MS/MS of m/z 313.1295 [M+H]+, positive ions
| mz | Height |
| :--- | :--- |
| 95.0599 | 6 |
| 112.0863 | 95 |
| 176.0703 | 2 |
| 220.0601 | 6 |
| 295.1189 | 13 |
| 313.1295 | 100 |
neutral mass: 312.1222
formula: C16H16N4O3
fragments: 295.1189 C16H15N4O2+, 112.0863 C5H10N3+, 95.0599 C5H7N2+
smiles: COc1ccc2c(=O)c(C(=O)NCCc3cnc[nH]3)c[nH]c2c1
instrument: Orbitrap ID-X
collision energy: NCE 20%
